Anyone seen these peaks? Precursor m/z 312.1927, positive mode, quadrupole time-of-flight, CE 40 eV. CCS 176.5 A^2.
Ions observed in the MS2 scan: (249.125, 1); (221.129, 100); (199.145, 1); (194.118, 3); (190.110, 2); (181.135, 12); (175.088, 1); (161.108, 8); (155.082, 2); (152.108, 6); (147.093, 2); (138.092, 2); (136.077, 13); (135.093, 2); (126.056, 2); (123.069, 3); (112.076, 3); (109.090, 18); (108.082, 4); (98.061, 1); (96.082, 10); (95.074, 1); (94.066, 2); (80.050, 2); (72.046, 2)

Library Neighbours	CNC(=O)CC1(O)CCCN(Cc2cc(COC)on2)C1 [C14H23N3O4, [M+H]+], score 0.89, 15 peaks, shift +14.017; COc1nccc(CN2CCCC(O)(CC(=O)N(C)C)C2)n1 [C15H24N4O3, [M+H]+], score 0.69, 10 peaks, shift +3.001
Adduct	[M+H]+
Formula	C15H25N3O4
Smiles	OC1(CC(=O)N(C)C)CCCN(Cc2cc(COC)on2)C1
